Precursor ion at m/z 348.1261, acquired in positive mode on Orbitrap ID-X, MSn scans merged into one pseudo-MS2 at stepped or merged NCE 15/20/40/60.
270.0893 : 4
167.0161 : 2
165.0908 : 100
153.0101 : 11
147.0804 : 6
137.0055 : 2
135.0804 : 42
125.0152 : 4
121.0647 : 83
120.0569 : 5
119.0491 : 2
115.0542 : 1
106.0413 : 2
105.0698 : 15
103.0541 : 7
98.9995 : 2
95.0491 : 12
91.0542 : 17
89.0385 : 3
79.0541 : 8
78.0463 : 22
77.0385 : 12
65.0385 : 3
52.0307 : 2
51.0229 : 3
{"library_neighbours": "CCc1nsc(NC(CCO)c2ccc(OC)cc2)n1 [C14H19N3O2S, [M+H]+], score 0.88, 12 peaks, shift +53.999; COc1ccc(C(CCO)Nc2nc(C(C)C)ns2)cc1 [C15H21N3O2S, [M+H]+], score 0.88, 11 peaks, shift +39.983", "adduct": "[M+H]+", "candidate_formulas": "C16H23F2NOS2 (-0.3 ppm), C18H21NO4S (-0.9 ppm), C16H15F2N5O2 (-1.6 ppm), C11H21N7O2S2 (-2.9 ppm), C10H20ClF2N5O4 (+4.7 ppm); 38 CHNOPSFCl formulas within 5 ppm", "formula": "C18H21NO4S", "fragments": "165.0908 C10H13O2+; 135.0804 C9H11O+; 121.0647 C8H9O+; 91.0542 C7H7+; 78.0463 C6H6+", "diagnostic_ions": "91.0542 = benzyl/tropylium, 77.0385 = phenyl", "smiles": "COc1ccc(C(CCO)NC(=O)c2cc3c(s2)CCOC3)cc1"}
